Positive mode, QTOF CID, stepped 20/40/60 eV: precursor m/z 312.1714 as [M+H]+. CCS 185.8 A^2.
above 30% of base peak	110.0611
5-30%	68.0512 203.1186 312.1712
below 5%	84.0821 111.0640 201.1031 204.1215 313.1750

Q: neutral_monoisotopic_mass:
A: 311.1634
Q: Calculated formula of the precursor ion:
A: C18H22N3O2+
Q: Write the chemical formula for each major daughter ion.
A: 203.1186 C12H15N2O+, 110.0611 C6H8NO+, 68.0512 C4H6N+
Q: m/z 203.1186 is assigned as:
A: C12H15N2O+
Q: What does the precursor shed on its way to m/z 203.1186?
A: C6H7NO
Q: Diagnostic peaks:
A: 84.0821 = tetrahydropyridinium (piperidine type)
Q: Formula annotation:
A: C18H21N3O2
Q: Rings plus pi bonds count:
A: 10
Q: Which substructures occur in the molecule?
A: tertiary amine; nitrile; benzene ring; piperidine
Q: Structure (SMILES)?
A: Cc1noc(C)c1CN1CCC(Oc2ccc(C#N)cc2)CC1
Q: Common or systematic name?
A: 4-({1-[(3,5-dimethyl-1,2-oxazol-4-yl)methyl]piperidin-4-yl}oxy)benzonitrile
